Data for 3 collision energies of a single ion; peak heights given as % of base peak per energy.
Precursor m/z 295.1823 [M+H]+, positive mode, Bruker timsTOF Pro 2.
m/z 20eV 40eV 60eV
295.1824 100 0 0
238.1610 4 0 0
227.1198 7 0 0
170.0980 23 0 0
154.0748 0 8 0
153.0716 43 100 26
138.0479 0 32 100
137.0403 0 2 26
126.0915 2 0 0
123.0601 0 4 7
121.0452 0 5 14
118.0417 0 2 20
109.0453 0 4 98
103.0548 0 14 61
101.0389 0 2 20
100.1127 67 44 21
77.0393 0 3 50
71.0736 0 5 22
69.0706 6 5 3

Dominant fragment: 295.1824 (C16H24FN2O2+) at low energy, 138.0479 (C8H7FO+) at high energy.
Formula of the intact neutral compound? C16H23FN2O2. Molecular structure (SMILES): COc1cc(CCNC(=O)N(C)C(C)C2CC2)ccc1F.
